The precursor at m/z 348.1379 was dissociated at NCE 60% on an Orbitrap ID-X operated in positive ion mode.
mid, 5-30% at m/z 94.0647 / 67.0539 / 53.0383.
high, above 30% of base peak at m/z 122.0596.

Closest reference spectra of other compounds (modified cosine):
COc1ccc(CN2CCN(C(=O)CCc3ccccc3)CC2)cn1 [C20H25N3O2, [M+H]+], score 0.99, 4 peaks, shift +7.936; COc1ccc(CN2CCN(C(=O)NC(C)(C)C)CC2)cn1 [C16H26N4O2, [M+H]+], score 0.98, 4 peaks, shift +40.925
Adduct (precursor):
[M+H]+
Mass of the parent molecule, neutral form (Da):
347.1304
Write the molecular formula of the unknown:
C17H21N3O3S
Which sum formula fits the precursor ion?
C17H22N3O3S+
Annotated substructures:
methoxy, tertiary amine, sulfonamide, benzene ring, pyridine, pyrrolidine
Structure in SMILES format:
COc1ccc(CN2CCC(NS(=O)(=O)c3ccccc3)C2)cn1
Q: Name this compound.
N-{1-[(6-METHOXYPYRIDIN-3-YL)METHYL]PYRROLIDIN-3-YL}BENZENESULFONAMIDE
